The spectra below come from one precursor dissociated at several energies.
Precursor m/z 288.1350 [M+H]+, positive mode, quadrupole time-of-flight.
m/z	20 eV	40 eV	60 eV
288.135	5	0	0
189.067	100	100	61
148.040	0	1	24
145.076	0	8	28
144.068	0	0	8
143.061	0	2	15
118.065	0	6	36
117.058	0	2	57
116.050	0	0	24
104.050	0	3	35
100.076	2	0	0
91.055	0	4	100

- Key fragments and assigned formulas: 189.067 C10H9N2O2+, 145.076 C9H9N2+, 143.061 C9H7N2+
- Which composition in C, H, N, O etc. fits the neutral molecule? C15H17N3O3
- Enter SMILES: CC(=O)NCC(C)OC(=O)c1ccc(-n2ccnc2)cc1
